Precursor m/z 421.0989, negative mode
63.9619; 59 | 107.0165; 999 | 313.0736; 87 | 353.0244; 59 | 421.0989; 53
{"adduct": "[M-H]-", "neutral_mass": "422.1067", "formula": "C20H23ClN2O4S", "rdbe": "10", "smiles": "CCCS(=O)(=O)N1CCCc2cc(NC(=O)c3cc(Cl)ccc3OC)ccc21", "name": "5-chloro-2-methoxy-N-[1-(propane-1-sulfonyl)-1,2,3,4-tetrahydroquinolin-6-yl]benzamide", "instrument": "Orbitrap ID-X", "collision_energy": "15% (normalized)"}
